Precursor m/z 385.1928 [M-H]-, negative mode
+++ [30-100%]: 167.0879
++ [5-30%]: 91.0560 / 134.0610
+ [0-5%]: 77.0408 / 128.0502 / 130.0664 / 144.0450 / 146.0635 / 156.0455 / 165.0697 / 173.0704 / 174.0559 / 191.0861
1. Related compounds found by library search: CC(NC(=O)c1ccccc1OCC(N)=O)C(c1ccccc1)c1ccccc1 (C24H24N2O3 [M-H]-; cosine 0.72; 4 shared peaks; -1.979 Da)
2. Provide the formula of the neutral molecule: C25H26N2O2
3. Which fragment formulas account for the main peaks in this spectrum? 173.0704 C10H9N2O-, 167.0879 C13H11-, 144.0450 C9H6NO-, 134.0610 C8H8NO-, 91.0560 C7H7-
4. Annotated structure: Cc1ccccc1C(=O)NCC(=O)NCCC(c1ccccc1)c1ccccc1
5. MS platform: Bruker timsTOF Pro 2
6. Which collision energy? 60 eV
7. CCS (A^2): 195.3
